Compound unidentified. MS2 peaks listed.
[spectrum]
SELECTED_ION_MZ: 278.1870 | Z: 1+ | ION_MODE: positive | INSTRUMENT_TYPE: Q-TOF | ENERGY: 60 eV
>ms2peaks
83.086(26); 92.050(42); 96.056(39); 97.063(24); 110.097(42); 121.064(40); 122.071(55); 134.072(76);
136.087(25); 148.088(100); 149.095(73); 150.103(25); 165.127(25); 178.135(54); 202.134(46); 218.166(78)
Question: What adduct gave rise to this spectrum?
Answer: [M+H]+
Question: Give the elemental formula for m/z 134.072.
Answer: C7H8N3+
Question: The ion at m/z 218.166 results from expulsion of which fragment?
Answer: C2H4O2
Question: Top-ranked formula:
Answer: C15H23N3O2
Question: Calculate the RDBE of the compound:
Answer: 6
Question: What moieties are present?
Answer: ester, methoxy
Question: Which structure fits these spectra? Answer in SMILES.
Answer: O=C(OC)C1CCc2nnc(CC3CCCC3)n2CC1
